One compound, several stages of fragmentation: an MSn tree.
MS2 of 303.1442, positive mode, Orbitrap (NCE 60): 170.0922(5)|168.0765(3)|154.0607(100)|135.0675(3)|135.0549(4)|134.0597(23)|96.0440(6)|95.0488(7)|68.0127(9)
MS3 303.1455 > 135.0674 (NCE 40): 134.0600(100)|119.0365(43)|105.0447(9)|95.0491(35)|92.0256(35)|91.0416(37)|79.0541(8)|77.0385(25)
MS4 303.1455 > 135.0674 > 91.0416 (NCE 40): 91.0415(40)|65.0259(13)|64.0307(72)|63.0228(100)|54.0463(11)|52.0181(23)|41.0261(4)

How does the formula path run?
C15H19N4O3+ -(C9H12O3)-> C6H7N4+ -(H2N3)-> C6H5N+
adduct	[M+H]+
formula	C15H18N4O3
smiles	CCN(N=Cc1ccc(OC)cc1)c1cc(=O)n(C)c(=O)[nH]1
name	4-methoxybenzaldehyde ethyl(1-methyl-2,6-dioxo-1,2,3,6-tetrahydropyrimidin-4-yl)hydrazone
